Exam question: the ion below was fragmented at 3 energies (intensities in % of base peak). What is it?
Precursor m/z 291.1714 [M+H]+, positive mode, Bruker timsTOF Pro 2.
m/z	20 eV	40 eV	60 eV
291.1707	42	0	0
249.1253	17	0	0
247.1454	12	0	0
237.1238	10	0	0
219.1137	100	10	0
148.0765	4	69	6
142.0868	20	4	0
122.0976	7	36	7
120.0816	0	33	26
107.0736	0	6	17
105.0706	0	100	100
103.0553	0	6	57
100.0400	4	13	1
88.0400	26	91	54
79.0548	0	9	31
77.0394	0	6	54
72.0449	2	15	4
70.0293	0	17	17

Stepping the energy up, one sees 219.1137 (C12H15N2O2+) lose its lead to 105.0706 (C8H9+).
{"fragments": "249.1253 C13H17N2O3+, 247.1454 C14H19N2O2+, 219.1137 C12H15N2O2+, 148.0765 C9H10NO+, 142.0868 C7H12NO2+, 122.0976 C8H12N+, 120.0816 C8H10N+, 107.0736 C7H9N+", "formula": "C16H22N2O3", "smiles": "C(=O)(C(=O)Nc1cccc(C)c1C)N1CCOCCC1C"}
